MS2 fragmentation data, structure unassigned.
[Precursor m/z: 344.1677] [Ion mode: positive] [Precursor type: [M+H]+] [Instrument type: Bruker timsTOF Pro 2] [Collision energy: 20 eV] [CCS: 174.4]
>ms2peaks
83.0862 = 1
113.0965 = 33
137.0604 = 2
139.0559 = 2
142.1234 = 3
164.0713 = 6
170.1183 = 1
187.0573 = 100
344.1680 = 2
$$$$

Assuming [M+H]+, what neutral mass results? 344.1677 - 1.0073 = 343.1604 Da.
Of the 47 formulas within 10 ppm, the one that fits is C17H23F2NO4 (+2.6 ppm, RDBE 6).
With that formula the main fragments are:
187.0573 C9H9F2O2+, loss of C8H15NO2
113.0965 C7H13O+, loss of C10H11F2NO3
Each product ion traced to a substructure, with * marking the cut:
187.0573 *Cc1ccc(OC)cc1OC(F)F
113.0965 *C1OCCC1C(C)C
Match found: C17H23F2NO4 / C(C)(C)C1CCOC1C(=O)NCc1ccc(OC)cc1OC(F)F
